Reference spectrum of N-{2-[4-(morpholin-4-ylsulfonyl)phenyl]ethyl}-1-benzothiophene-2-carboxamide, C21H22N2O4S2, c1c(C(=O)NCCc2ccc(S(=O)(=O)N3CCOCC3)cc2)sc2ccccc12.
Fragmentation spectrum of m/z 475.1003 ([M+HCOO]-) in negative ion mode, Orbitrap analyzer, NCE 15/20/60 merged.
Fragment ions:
M/Z = 154.0085,133.0109,429.0947,240.0691,44.9976,41.9980
Rel. Int. = 100,79,68,29,8,6
